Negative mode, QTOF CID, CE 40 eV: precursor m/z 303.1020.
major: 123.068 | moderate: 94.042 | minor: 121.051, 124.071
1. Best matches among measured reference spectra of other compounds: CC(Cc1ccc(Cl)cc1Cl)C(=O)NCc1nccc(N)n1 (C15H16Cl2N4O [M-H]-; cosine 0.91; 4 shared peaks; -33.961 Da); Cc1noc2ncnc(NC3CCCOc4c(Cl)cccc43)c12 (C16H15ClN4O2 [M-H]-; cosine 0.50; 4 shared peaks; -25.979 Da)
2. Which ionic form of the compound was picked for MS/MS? [M-H]-
3. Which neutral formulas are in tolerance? C15H17ClN4O (+0.6 ppm), C10H22FO7P (+1.8 ppm), C15H25ClS2 (+2.2 ppm), C8H22ClN4O4P (+8.4 ppm); 53 CHNOPSFCl formulas within 10 ppm
4. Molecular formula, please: C15H17ClN4O
5. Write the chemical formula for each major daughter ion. 123.068 C5H7N4-; 94.042 C4H4N3-
6. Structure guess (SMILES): c1cc(N)nc(CNC(=O)C(C)Cc2ccc(Cl)cc2)n1
